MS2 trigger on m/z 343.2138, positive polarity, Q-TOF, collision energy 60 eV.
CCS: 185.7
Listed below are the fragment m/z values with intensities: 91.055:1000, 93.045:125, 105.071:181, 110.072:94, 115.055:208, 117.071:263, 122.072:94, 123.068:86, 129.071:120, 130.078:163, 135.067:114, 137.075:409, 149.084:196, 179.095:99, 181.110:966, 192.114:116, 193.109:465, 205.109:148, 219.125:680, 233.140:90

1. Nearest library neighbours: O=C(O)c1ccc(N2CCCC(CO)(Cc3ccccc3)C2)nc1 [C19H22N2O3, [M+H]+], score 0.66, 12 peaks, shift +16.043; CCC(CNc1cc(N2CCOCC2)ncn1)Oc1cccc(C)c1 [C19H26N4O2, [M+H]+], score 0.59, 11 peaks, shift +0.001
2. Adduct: [M+H]+
3. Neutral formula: C19H26N4O2
4. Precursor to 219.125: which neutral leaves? C8H12O
5. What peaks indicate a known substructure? 91.055 = benzyl/tropylium
6. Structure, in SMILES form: CC(CO)(CNc1cc(N2CCOCC2)ncn1)Cc1ccccc1
